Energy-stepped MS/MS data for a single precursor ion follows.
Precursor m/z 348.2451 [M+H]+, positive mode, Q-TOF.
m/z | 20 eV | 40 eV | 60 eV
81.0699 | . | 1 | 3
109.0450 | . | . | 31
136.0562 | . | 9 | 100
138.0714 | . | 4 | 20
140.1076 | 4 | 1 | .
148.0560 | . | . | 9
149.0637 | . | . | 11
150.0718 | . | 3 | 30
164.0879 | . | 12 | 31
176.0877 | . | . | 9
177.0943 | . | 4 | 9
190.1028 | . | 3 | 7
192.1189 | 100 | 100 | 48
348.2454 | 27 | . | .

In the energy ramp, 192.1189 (C12H15FN+) starts as the base peak and 136.0562 (C8H7FN+) ends as it.
Question: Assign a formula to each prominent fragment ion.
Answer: 192.1189 C12H15FN+; 164.0879 C10H11FN+; 150.0718 C9H9FN+; 149.0637 C9H8FN+; 138.0714 C8H9FN+; 136.0562 C8H7FN+; 109.0450 C7H6F+
Question: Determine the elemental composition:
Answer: C20H30FN3O
Question: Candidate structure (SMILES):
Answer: CC(=O)NC1CCC(NC2CCCN(c3cc(C)ccc3F)C2)CC1
Question: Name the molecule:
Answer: N-(4-{[1-(2-fluoro-5-methylphenyl)piperidin-3-yl]amino}cyclohexyl)acetamide
